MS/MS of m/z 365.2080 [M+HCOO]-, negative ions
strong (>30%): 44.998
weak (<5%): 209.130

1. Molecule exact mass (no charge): 320.2100
2. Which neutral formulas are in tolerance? C16H30F2N2S (+0.1 ppm), C18H28N2O3 (-0.6 ppm), C15H29FN2O4 (-4.2 ppm), C11H25FN8O2 (+4.2 ppm); 8 CHNOPSFCl formulas within 5 ppm
3. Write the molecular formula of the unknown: C18H28N2O3
4. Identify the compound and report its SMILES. COC(C1CCCN1)C(C)C(=O)NC(C)C(O)c1ccccc1
5. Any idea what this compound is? Dap-NE
6. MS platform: Orbitrap ID-X
7. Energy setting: NCE 60
